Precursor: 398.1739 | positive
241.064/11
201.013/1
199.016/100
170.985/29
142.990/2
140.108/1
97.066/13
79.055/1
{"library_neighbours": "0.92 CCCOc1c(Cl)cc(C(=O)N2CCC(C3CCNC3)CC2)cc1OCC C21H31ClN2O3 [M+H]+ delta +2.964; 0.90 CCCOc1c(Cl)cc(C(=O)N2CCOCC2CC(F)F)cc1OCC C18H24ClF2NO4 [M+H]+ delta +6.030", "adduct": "[M+H]+", "neutral_mass": "397.1656", "formula": "C20H28ClNO5", "fragments": "241.064 C12H14ClO3+; 199.016 C9H8ClO3+; 97.066 C6H9O+", "groups": "amide; benzene ring; morpholine; aryl chloride", "smiles": "O(CC)c1cc(C(=O)N2CCOC3(CCCOC3)C2)cc(Cl)c1OCCC", "instrument": "Bruker timsTOF Pro 2", "collision_energy": "40 eV", "ccs": "197.3"}
